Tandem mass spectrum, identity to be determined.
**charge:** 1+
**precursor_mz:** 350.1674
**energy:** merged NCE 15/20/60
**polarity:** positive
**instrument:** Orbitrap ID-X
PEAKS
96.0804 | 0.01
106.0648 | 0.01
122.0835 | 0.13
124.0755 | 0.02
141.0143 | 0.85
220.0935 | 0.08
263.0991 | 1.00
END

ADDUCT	[M+H]+
FORMULA	C18H21F2N3O2
SMILES	Cn1cccc1C(CNC(=O)c1c(F)cccc1F)N1CCOCC1
